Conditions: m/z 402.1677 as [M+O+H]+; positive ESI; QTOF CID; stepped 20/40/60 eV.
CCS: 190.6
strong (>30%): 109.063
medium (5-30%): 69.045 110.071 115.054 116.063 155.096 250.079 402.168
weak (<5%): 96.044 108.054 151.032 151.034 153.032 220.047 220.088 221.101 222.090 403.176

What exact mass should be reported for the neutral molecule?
385.1669
Possible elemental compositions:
C20H24ClN5O (-3.7 ppm), C13H23F4N7S (-4.3 ppm), C17H25ClFN5O2 (-6.7 ppm); 83 CHNOPSFCl formulas within 10 ppm
Anyone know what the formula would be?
C20H24ClN5O
What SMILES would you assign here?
CN(Cc1nccc(N)n1)C1CCN(C(=O)C2(c3cccc(Cl)c3)CC2)C1
